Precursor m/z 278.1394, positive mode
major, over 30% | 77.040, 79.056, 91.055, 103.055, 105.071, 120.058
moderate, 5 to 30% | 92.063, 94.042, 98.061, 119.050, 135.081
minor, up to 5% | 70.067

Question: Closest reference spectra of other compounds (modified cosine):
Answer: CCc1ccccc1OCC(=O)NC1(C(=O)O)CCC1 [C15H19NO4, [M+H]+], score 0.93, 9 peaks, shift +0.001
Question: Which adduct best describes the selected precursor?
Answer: [M+H]+
Question: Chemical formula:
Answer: C15H19NO4
Question: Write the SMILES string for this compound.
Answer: COc1cccc(C(C)C(=O)N2CCC(C(=O)O)C2)c1
Question: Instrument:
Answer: Bruker timsTOF Pro 2
Question: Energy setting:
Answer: 60 eV
Question: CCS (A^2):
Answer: 164.6
